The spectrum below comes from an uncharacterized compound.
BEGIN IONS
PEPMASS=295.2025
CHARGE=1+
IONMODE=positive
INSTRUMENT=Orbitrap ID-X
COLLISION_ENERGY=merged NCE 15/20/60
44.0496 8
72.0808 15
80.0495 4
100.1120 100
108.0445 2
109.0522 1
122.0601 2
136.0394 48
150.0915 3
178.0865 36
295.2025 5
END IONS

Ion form [M+H]+; neutral M computed as 295.2025 - 1.0073 = 294.1952.
Neutral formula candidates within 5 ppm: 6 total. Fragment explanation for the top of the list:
C9H26N8OS +0.7 ppm, 56%
C13H27FN2O4 -0.9 ppm, 56%
C16H26N2O3 +3.0 ppm, 100%
C14H28F2N2S +3.7 ppm, 56%
The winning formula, C16H26N2O3, shows a +3.0 ppm deviation and RDBE 5.
Diagnostic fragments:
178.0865 C10H12NO2+, loss of C6H15NO
136.0394 C7H6NO2+, loss of C9H21NO
100.1120 C6H14N+, loss of C10H13NO3
72.0808 C4H10N+, loss of C12H17NO3
44.0496 C2H6N+, loss of C14H21NO3
Observed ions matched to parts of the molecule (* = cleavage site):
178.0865 *C(=O)c1ccc(N)cc1OCCC
100.1120 *CCN(CC)CC
72.0808 *N(CC)CC
The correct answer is Propoxycaine, C16H26N2O3, SMILES CCCOc1cc(N)ccc1C(=O)OCCN(CC)CC.
Assigned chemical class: Benzoic acids and derivatives
